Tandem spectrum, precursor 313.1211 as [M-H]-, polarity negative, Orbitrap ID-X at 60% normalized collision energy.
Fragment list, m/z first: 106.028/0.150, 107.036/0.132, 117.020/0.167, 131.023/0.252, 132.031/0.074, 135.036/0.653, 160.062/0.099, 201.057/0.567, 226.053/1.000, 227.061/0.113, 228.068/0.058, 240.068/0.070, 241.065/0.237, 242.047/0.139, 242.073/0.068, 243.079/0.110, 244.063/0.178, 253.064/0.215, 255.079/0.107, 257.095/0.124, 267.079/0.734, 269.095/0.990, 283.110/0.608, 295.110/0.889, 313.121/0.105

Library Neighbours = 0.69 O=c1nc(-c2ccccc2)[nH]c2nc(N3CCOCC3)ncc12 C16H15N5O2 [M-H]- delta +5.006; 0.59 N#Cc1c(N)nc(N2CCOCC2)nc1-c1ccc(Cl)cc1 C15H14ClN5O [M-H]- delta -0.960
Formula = C15H15FN6O
Fragments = 295.110 C15H12FN6-, 283.110 C14H12FN6-, 269.095 C13H10FN6-, 267.079 C13H8FN6-, 226.053 C11H5FN5-
Smiles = Fc1ccc(Nc2nc(N3CCOCC3)c3[nH]cnc3n2)cc1
